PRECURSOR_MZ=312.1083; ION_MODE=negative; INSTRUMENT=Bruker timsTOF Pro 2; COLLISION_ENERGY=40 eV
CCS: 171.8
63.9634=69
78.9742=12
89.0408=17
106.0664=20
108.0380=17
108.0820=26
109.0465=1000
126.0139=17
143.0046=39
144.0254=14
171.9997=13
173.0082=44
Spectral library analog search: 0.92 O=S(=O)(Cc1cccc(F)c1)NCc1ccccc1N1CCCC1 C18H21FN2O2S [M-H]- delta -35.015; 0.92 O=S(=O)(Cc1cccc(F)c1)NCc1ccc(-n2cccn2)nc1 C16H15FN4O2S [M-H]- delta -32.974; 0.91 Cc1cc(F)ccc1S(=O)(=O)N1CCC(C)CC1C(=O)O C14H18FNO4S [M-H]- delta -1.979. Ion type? [M-H]-. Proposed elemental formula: C15H20FNO3S. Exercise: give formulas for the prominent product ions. 173.0082 C7H6FO2S-; 143.0046 C5H5NO2S-; 109.0465 C7H6F-; 63.9634 O2S-. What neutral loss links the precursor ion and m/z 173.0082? C8H13NO. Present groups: methoxy; sulfonamide; benzene ring; aryl fluoride. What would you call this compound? 1-(3-fluorophenyl)-N-{3-methoxyspiro[3.3]heptan-1-yl}methanesulfonamide. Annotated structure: COC1CC(NS(=O)(=O)Cc2cccc(F)c2)C12CCC2.
